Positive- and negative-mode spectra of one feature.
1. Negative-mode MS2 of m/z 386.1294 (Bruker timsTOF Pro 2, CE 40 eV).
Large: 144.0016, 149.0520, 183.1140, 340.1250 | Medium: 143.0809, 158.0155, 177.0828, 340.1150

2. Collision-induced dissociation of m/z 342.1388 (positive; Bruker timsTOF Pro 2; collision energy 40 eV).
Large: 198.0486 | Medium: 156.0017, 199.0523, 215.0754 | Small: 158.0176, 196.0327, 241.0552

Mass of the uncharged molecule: 341.1312 from 386.1294 as [M+HCOO]-, 341.1315 from 342.1388 as [M+H]+.
FORMULA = C16H21ClFN3O2
FRAGMENTS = from the [M+H]+ precursor, 241.0552 C11H11ClFN2O+, 215.0754 C10H13ClFN2+, 198.0486 C10H10ClFN+, 196.0327 C10H8ClFN+, 156.0017 C7H4ClFN+
SMILES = C1(NC(=O)NC2CCN(c3ccc(F)c(Cl)c3)C2)CCOCC1
NAME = 3-[1-(3-chloro-4-fluorophenyl)pyrrolidin-3-yl]-1-(oxan-4-yl)urea
